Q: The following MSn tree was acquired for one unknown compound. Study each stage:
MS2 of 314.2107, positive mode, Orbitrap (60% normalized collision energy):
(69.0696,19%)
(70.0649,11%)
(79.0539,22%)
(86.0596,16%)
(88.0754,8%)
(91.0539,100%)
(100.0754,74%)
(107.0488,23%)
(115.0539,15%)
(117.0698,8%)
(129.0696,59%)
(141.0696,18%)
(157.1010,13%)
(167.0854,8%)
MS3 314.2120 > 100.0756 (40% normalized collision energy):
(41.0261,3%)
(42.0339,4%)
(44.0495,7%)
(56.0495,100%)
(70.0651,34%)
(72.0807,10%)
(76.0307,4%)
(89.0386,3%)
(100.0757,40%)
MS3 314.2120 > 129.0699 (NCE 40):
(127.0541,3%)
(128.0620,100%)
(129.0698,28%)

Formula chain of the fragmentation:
C20H28NO2+ -(C15H18O)-> C5H10NO+
C20H28NO2+ -(C10H19NO2)-> C10H9+
Fragmented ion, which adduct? [M+H]+
Elemental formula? C20H27NO2
In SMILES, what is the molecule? OC(CC#CCN1CCOCC1)(c1ccccc1)C1CCCC1
Name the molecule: 1-cyclopentyl-5-(morpholin-4-yl)-1-phenylpent-3-yn-1-ol
